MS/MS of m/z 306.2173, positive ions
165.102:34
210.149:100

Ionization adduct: [M+H]+
Write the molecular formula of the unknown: C17H27N3O2
Can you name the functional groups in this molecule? amide, piperidine, pyrazole
Putative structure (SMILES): Cc1cc(C)n(CCCC(=O)N2CCC3(CCCO3)CC2)n1
MS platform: Orbitrap ID-X
Collision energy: 30% (normalized)
